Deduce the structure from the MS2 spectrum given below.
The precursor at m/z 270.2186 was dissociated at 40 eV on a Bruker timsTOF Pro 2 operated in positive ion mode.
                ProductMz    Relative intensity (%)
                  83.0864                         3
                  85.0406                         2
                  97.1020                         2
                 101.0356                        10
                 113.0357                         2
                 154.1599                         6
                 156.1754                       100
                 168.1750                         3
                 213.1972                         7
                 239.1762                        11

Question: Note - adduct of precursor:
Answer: [M+H]+
Question: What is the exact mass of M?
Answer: 269.2103
Question: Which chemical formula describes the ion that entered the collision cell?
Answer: C14H28N3O2+
Question: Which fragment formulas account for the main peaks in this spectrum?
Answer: 239.1762 C13H23N2O2+, 213.1972 C12H25N2O+, 168.1750 C11H22N+, 156.1754 C10H22N+, 154.1599 C10H20N+, 101.0356 C3H5N2O2+, 83.0864 C6H11+
Question: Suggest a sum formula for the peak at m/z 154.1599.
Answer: C10H20N+
Question: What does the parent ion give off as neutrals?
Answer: CH5N (methylamine) to 239.1762
Question: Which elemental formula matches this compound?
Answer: C14H27N3O2
Question: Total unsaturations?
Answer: 3
Question: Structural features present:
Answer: amide, urea
Question: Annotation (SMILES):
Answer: C(NC(=O)NC)C(=O)N1CCCC(CC)(CC)CC1
